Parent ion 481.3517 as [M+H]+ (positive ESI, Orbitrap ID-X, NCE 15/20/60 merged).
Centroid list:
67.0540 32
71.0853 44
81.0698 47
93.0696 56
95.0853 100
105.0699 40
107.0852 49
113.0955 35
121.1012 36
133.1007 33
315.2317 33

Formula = C28H48O6
Fragments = 121.1012 C9H13+; 113.0955 C7H13O+; 107.0852 C8H11+; 105.0699 C8H9+; 95.0853 C7H11+; 93.0696 C7H9+; 81.0698 C6H9+; 71.0853 C5H11+
Rdbe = 5
Smiles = CC(C)C(C)C(O)C(O)C(C)C1CCC2C3COC(=O)C4CC(O)C(O)CC4(C)C3CCC12C
Reported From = Vicia faba, Catharanthus roseus, Arabidopsis thaliana, Fagopyrum esculentum and others
